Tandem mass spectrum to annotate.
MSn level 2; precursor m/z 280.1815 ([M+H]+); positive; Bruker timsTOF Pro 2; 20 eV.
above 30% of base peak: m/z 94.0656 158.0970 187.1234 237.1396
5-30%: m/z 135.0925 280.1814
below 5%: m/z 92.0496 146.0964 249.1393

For [M+H]+ the neutral molecule weighs 280.1815 - 1.0073 = 279.1742.
Filtering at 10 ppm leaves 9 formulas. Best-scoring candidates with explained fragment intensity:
C15H22FN3O -1.7 ppm, 100%
C18H21N3 +2.4 ppm, 100%
C8H19F2N9 +3.9 ppm, 91%
C17H26ClN -4.1 ppm, 35%
C15H25N3S -9.7 ppm, 85%
Result: C18H21N3 (+2.4 ppm, RDBE 10). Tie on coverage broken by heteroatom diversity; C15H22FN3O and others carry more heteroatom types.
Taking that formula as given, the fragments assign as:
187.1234 C12H15N2+, loss of C6H7N
158.0970 C11H12N+, loss of C7H10N2
135.0925 C8H11N2+, loss of C10H11N
94.0656 C6H8N+, loss of C12H14N2
92.0496 C6H6N+, loss of C12H16N2
Best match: Cc1ccc2[nH]c(CN(C)Cc3cccnc3)cc2c1C [C18H21N3]
